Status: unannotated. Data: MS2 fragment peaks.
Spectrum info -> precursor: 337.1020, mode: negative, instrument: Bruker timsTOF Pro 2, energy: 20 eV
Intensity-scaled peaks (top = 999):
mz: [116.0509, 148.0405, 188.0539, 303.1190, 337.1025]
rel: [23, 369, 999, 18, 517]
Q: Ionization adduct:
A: [M-H]-
Q: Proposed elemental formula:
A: C19H18N2O2S
Q: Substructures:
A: amide; phenol; benzene ring; thiazole
Q: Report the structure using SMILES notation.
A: O=C(Cc1csc(Cc2ccccc2)n1)NCc1cccc(O)c1
